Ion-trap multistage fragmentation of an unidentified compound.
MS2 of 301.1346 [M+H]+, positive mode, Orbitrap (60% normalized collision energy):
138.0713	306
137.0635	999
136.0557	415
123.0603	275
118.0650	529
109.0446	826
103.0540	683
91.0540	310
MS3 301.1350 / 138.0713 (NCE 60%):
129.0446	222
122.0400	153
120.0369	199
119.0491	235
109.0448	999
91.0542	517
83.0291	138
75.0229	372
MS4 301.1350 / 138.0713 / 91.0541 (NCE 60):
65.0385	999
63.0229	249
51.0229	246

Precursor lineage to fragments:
C17H18FN2O2+, minus C9H9NO2 gives C8H9FN+, minus CH2FN gives C7H7+
Question: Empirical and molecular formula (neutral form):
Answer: C17H17FN2O2
Question: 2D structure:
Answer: O=C(Nc1ccccc1)N1CCOC(c2ccc(F)cc2)C1
